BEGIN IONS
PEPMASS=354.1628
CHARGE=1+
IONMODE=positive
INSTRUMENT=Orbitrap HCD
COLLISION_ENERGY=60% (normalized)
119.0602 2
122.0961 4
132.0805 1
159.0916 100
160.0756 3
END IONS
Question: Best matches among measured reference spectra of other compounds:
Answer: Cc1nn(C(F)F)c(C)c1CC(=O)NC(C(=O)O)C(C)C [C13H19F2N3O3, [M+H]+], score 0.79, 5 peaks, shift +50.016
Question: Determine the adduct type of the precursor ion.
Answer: [M+H]+
Question: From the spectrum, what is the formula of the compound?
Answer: C20H23N3OS
Question: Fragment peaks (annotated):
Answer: 159.0916 C10H11N2+, 122.0961 C8H12N+
Question: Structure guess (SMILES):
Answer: CCc1ccccc1NC(=O)CSC1=NC(C)(C)Nc2ccccc21
